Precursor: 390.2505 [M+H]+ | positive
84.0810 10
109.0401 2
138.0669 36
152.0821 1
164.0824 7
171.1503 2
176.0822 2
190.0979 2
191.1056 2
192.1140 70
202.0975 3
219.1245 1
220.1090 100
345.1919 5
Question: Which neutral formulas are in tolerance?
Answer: C20H31N5O3 (+1.4 ppm), C18H33F2N5S (+1.9 ppm), C15H31F4N5O2 (+4.7 ppm); 28 CHNOPSFCl formulas within 10 ppm
Question: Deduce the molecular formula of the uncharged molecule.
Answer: C20H31N5O3
Question: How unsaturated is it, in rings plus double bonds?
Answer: 8
Question: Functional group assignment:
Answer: amide, methoxy, piperidine, pyrimidine
Question: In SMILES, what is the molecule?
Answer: CCNC(=O)CC1CCCCN1C(=O)C1CCN(c2nccc(OC)n2)CC1
Question: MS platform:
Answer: Bruker timsTOF Pro 2
Question: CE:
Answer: 40 eV
Question: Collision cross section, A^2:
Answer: 188.6
